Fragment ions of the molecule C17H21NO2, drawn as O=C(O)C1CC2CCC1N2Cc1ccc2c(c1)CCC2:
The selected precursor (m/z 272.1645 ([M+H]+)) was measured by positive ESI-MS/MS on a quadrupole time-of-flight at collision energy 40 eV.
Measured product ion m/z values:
91.0549 168
115.0550 41
116.0625 93
129.0705 57
131.0863 999
Ion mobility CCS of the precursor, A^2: 165.8
